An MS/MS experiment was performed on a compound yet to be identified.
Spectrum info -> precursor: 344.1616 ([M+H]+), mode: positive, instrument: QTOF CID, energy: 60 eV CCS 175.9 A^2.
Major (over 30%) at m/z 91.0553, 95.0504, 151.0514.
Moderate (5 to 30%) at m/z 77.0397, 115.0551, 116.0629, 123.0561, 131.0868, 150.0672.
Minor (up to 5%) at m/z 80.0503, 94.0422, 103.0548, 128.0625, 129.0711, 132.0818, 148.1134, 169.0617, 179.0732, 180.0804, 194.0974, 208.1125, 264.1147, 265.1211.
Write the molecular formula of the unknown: C18H21N3O4. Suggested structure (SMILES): CCC(CNC(=O)c1c(C)c(C)n[nH]c1=O)(C(=O)O)c1ccccc1.
